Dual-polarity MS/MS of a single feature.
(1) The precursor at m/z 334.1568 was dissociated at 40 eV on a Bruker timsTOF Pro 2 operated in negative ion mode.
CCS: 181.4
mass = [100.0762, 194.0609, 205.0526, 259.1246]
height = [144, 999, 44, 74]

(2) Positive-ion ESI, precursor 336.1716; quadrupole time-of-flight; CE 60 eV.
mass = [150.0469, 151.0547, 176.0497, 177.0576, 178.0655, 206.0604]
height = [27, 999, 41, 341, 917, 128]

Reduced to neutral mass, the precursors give 335.1641 from 334.1568 as [M-H]-; 335.1643 from 336.1716 as [M+H]+.
What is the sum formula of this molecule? C20H21N3O2
Assign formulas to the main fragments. from the [M+H]+ precursor, 206.0604 C14H8NO+; 178.0655 C13H8N+; 177.0576 C13H7N+; 176.0497 C13H6N+; 151.0547 C12H7+
Identify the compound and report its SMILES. CNC(=O)C(C)(C)CNC(=O)c1ccccc1-c1ccccc1C#N
Record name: 3-({2'-cyano-[1,1'-biphenyl]-2-yl}formamido)-N,2,2-trimethylpropanamide
